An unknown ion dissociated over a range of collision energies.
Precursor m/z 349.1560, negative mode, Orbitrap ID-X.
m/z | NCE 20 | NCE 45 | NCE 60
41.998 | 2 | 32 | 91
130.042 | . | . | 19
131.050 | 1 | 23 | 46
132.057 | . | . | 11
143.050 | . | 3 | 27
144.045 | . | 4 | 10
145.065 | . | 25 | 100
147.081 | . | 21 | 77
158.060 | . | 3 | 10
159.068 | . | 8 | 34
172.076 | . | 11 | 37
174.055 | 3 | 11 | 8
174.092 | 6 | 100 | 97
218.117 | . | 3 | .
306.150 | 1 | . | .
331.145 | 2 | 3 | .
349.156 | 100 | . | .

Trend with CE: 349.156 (C21H21N2O3-) dominant early, 145.065 (C10H9O-) dominant late.
{"adduct": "[M-H]-", "formula": "C21H22N2O3", "smiles": "NC(=O)c1ccccc1CCC(=O)N1Cc2ccc(O)cc2C2(CC2)C1"}
